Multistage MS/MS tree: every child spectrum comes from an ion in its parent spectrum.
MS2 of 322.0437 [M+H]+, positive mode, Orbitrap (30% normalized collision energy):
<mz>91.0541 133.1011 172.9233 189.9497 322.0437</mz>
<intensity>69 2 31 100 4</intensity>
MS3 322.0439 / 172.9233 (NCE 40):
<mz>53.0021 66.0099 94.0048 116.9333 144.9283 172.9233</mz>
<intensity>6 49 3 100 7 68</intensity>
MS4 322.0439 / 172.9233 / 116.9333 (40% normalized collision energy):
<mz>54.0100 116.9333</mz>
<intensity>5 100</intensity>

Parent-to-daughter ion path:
C15H17BrNO2+, minus C10H15N gives C5H2BrO2+, minus C2O2 gives C3H2Br+
FORMULA	C15H16BrNO2
SMILES	CC(CCc1ccccc1)NC(=O)c1ccc(Br)o1
